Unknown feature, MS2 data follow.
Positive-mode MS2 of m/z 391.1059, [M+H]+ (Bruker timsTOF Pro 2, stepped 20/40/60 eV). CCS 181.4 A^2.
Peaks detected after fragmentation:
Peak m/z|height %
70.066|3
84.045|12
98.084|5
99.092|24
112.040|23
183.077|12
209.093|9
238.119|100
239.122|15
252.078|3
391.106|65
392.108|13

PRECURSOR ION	C15H18F3N4O3S+
DIAGNOSTIC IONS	70.066 = pyrrolinium (proline/pyrrolidine immonium)
FORMULA	C15H17F3N4O3S
SMILES	O=C(CN1C(=O)CCC1=O)N1CCN(Cc2nc(C(F)(F)F)cs2)CC1
